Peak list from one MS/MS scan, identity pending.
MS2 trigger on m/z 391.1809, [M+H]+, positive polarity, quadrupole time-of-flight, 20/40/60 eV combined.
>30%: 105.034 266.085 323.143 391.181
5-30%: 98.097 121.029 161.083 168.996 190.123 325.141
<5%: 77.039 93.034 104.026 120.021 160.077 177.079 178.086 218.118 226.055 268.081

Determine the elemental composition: C19H26N4O3S
Candidate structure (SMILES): c1(S(=O)(=O)N2CCCCCC2)cccc(C(=O)NCCCn2ccnc2)c1
